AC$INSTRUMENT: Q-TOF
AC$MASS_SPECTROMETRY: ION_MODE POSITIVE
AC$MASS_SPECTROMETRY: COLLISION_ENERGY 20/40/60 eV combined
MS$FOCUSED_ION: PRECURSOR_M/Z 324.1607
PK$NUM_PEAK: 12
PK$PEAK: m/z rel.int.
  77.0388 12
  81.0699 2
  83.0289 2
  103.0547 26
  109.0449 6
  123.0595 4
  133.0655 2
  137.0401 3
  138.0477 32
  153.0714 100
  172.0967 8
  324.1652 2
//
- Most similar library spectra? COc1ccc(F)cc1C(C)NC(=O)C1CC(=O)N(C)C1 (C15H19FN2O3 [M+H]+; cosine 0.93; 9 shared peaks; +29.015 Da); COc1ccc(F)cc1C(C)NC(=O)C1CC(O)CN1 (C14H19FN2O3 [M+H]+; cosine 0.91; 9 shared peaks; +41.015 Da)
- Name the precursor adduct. [M+H]+
- Candidate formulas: C17H22FNO4 (+0.4 ppm), C14H27Cl2N3O (+0.9 ppm), C11H23FN5O3P (+3.6 ppm), C12H22F5NO3 (+4.5 ppm); 30 CHNOPSFCl formulas within 10 ppm
- So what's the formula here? C17H22FNO4
- Assigned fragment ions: 172.0967 C8H14NO3+; 153.0714 C9H10FO+; 138.0477 C8H7FO+; 103.0547 C8H7+; 77.0388 C6H5+
- Are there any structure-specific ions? 109.0449 = fluorobenzyl; 77.0388 = phenyl
- Compound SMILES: C1(C(=O)O)CCC(C(=O)NC(C)c2cc(F)ccc2OC)CC1
- Identify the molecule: (1r,4r)-4-{[1-(5-fluoro-2-methoxyphenyl)ethyl]carbamoyl}cyclohexane-1-carboxylic acid
